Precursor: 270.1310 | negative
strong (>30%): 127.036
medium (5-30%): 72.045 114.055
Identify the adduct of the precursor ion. [M-H]-. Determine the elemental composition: C14H19F2NO2. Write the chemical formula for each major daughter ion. 127.036 C7H5F2-, 114.055 C5H8NO2-, 72.045 C3H6NO-. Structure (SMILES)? CC(C)(O)CNC(=O)CCCc1ccc(F)c(F)c1. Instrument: Bruker timsTOF Pro 2. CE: 40 eV. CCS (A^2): 163.7.
